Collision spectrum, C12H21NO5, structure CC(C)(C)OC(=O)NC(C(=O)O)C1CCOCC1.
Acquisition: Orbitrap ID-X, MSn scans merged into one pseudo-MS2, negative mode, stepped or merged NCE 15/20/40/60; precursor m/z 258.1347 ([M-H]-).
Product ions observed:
(41.9983,37) CNO-; (52.0191,9) C3H2N-; (66.0348,3) C4H4N-; (80.0141,2) C4H2NO-; (80.0505,13) C5H6N-; (82.0662,28) C5H8N-; (108.0455,26) C6H6NO-; (110.0612,100) C6H8NO-; (111.0452,10) C6H7O2-; (112.0768,27) C6H10NO-; (141.0556,22) C7H9O3-; (184.0609,79) C8H10NO4-
